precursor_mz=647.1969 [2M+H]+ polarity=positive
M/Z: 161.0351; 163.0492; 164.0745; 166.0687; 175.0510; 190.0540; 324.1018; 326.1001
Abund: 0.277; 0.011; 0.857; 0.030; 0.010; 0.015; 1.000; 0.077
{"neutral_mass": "323.0940", "formula": "C14H17N3O4S", "precursor_ion": "C28H35N6O8S2+", "fragments": "164.0745 C6H14NO2S+; 161.0351 C8H5N2O2+", "groups": "amide, sulfone, pyrrolidine, furan, pyrazole", "smiles": "CS(=O)(=O)CC1CCN(C(=O)c2c[nH]nc2-c2ccoc2)C1", "instrument": "Bruker timsTOF Pro 2", "collision_energy": "40 eV", "ccs": "237.8"}
